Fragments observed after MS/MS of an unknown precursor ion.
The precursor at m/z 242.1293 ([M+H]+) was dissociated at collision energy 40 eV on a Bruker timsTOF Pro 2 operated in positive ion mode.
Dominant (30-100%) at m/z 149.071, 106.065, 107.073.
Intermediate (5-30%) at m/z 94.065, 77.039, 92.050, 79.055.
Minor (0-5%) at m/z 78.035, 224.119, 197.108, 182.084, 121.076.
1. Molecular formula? C14H15N3O
2. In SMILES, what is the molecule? Cc1ccc(CNC(=O)c2cccc(C)n2)cn1
3. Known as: 6-methyl-N-[(6-methylpyridin-3-yl)methyl]pyridine-2-carboxamide
